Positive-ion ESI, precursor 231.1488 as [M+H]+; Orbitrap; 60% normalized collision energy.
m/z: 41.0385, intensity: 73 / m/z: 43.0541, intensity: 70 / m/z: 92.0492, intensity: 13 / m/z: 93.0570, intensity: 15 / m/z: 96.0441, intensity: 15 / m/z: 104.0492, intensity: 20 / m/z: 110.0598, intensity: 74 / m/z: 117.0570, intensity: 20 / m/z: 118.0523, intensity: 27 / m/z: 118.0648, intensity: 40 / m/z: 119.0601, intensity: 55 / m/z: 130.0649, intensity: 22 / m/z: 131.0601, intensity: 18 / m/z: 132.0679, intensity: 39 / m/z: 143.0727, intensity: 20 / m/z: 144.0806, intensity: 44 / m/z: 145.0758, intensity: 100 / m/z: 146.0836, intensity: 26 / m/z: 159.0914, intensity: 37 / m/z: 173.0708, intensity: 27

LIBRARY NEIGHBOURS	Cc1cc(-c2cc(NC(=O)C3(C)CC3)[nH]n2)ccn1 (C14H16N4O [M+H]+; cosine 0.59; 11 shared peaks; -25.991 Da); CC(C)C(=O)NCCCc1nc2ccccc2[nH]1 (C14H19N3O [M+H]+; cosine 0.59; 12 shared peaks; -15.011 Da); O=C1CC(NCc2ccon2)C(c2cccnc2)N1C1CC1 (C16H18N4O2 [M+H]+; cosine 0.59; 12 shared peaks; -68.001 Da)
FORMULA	C14H18N2O
CLASS	Organoheterocyclic compounds / Pyrazolopyridines
SMILES	CC(C)C(=O)c1c(C(C)C)nn2ccccc12
NAME	ibudilast
